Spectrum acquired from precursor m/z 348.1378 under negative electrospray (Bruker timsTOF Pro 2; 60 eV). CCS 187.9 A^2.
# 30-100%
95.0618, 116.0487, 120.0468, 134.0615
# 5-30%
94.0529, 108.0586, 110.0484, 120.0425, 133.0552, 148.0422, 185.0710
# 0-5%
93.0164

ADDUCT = [M-H]-
FORMULA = C17H23N3O3S
SMILES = Cc1nc(S(=O)(=O)Cc2ccc(C(N)=O)cc2)n(CC(C)C)c1C
NAME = 4-({[4,5-dimethyl-1-(2-methylpropyl)-1H-imidazol-2-yl]sulfonyl}methyl)benzamide
